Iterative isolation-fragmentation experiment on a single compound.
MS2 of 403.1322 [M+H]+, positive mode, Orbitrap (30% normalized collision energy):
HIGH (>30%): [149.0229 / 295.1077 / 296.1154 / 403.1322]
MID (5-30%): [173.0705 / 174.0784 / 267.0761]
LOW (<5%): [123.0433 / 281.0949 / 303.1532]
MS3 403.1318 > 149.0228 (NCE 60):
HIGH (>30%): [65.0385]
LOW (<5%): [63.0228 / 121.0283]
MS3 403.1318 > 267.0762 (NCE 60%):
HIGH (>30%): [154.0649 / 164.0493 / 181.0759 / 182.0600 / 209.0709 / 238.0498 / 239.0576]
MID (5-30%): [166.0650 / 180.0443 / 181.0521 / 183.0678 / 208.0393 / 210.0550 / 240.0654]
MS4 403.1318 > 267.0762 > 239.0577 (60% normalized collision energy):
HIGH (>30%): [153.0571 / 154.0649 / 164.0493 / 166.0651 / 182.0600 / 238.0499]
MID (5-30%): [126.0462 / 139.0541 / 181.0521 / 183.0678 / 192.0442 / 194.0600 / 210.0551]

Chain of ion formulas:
C20H23N2O5S+ -(C12H18N2O2S)-> C8H5O3+
C20H23N2O5S+ -(C5H12O2S)-> C15H11N2O3+ -(CH2N)-> C14H9NO3+
- What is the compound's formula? C20H22N2O5S
- Compound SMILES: CCCS(=O)(=O)N1CCCc2ccc(NC(=O)c3ccc4c(c3)OCO4)cc21
